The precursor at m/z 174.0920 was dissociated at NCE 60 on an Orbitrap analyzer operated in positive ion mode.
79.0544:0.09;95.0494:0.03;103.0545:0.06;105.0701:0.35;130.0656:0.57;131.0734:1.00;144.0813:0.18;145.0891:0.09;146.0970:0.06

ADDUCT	[M+H]+
FORMULA	C11H11NO
PRECURSOR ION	C11H12NO+
FRAGMENTS	144.0813 C10H10N+, 131.0734 C9H9N+, 130.0656 C9H8N+
DIAGNOSTIC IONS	130.0656 = indolylmethyl (quinolinium)
NP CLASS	Alkaloids / Tryptophan alkaloids / Simple indole alkaloids
GROUPS	aldehyde; benzene ring; indole
SMILES	Cc1cccc2c(C=O)cn(C)c12
NAME	1,7-dimethyl-1H-indole-3-carbaldehyde
